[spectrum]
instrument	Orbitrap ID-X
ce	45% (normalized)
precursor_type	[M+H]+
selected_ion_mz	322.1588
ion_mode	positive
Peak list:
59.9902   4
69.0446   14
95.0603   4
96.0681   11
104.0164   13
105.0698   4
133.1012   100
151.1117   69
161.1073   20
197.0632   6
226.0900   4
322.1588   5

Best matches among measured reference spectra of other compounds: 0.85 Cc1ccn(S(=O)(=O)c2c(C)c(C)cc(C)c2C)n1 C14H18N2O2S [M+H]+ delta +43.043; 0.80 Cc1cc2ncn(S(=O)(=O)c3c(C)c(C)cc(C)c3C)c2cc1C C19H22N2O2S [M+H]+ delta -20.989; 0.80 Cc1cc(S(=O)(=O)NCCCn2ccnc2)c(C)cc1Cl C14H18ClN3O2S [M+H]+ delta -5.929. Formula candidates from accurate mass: C16H23N3O2S (+1.3 ppm), C13H24FN3O3S (-2.2 ppm), C13H21F6NO (-3.8 ppm), C11H24ClN7S (+4.0 ppm), C15H28ClNO2S (-4.4 ppm); 16 CHNOPSFCl formulas within 5 ppm. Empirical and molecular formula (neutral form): C16H23N3O2S. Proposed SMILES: S(=O)(=O)(NCCCn1ccnc1)c1c(C)c(C)cc(C)c1C. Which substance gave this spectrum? N-(3-Imidazol-1-yl-propyl)-2,3,5,6-tetramethyl-benzenesulfonamide.
